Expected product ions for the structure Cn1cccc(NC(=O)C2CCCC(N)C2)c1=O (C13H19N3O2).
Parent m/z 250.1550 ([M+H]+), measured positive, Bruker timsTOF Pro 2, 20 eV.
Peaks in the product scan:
#Product m/z	I(rel)	label
81.0706	5	C6H9+
109.0652	3	C7H9O+
125.0715	100	C6H9N2O+
126.0920	16	C7H12NO+
215.1185	5	C13H15N2O+
232.1452	18	C13H18N3O+
233.1307	24	C13H17N2O2+
250.1557	6	C13H20N3O2+
CCS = 158.2
